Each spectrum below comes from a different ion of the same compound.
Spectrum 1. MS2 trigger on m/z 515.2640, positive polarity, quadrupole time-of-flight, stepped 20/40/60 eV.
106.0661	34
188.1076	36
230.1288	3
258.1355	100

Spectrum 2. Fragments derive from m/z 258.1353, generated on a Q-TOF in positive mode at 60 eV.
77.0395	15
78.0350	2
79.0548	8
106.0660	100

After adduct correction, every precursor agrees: 257.1284 from 515.2640 as [2M+H]+; 257.1280 from 258.1353 as [M+H]+.
1. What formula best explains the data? C13H15N5O
2. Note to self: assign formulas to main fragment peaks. from the [2M+H]+ precursor, 258.1355 C13H16N5O+; 188.1076 C12H14NO+; 106.0661 C7H8N+
3. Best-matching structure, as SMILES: O=C(Nc1ccc(Cc2nnn[nH]2)cc1)C1CCC1
